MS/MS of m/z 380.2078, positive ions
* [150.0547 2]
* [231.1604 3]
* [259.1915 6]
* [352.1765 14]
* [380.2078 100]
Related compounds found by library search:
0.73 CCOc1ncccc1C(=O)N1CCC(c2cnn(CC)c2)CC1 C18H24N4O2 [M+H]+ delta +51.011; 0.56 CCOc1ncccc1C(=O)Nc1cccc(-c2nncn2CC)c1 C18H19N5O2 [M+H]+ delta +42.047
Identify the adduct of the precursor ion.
[M+H]+
What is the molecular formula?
C21H25N5O2
Connectivity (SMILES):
CCOc1ncccc1C(=O)N1CC2CN(c3ccc(C4CC4)nn3)CC2C1
Which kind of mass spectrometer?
Orbitrap ID-X
Which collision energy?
NCE 20%
